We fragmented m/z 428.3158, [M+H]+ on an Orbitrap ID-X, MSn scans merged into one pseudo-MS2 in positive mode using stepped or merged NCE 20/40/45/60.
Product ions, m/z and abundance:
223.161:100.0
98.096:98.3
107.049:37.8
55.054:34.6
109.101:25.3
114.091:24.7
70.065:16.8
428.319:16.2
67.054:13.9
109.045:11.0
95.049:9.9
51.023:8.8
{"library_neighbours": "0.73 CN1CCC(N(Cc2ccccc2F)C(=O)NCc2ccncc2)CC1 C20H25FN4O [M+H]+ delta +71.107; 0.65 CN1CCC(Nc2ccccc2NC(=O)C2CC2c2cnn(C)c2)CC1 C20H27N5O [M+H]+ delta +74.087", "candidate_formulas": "C27H41NO3 (-0.3 ppm), C19H43ClFN5O2 (-1.0 ppm), C21H42N5O2P (+2.1 ppm), C22H44F3NOS (-2.5 ppm); 13 CHNOPSFCl formulas within 5 ppm", "formula": "C27H41NO3", "fragments": "114.091 C6H12NO+; 109.101 C8H13+; 107.049 C7H7O+; 98.096 C6H12N+; 55.054 C4H7+", "rdbe": "8", "class": "Steroidal alkaloids", "groups": "ketone; alcohol; secondary amine; piperidine", "smiles": "CC1=C2CC3C(CC(=O)C4CC(O)CCC43C)C2CCC12OC1CC(C)CNC1C2C", "name": "Peimisine"}
